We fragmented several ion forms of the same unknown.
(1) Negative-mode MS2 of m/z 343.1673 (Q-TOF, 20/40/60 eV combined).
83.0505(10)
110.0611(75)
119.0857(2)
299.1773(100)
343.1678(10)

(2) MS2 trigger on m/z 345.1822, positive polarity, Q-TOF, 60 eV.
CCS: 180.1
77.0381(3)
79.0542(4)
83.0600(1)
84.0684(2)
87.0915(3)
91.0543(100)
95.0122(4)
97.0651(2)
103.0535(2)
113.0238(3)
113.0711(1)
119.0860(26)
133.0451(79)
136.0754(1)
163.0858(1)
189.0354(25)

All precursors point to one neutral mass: 344.1746 from 343.1673 as [M-H]-, 344.1749 from 345.1822 as [M+H]+.
- Which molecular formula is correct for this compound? C19H24N2O4
- Which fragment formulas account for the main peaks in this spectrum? from the [M+H]+ precursor, 119.0860 C9H11+, 95.0122 C5H3O2+, 79.0542 C6H7+
- SMILES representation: c1ccc(C(C)(C)C(=O)N2CCN(C(=O)C3(C(=O)O)CC3)CC2)cc1
